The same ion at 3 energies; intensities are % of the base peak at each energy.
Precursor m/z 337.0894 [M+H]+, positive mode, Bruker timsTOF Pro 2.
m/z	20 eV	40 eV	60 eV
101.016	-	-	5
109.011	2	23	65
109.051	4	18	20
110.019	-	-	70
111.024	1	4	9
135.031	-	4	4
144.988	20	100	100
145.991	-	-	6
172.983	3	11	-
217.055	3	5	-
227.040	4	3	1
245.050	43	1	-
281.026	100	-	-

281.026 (C11H10ClN4OS+) is most intense at low collision energy but is overtaken by 144.988 (C6H6ClS+) at high collision energy.
{"formula": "C15H17ClN4OS", "smiles": "CC(C(=O)Nc1nn(C(C)(C)C)cc1C#N)c1ccc(Cl)s1"}
